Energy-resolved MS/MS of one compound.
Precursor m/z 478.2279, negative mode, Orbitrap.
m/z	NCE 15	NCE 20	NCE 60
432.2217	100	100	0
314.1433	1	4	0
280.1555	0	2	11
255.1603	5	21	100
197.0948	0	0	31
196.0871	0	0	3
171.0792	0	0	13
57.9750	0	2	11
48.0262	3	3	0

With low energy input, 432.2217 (C25H30N5S-) is the prominent product ion; with high energy input, 255.1603 (C15H19N4-) is.
ADDUCT	[M+HCOO]-
FRAGMENTS	432.2217 C25H30N5S-; 255.1603 C15H19N4-; 57.9750 CNS-
FORMULA	C25H31N5S
NAME	3-[4-METHYL-2-(4-METHYLPIPERAZIN-1-YL)QUINOLIN-6-YL]-1-[2-(3-METHYLPHENYL)ETHYL]THIOUREA
SMILES	Cc1cccc(CCNC(=S)Nc2ccc3nc(N4CCN(C)CC4)cc(C)c3c2)c1
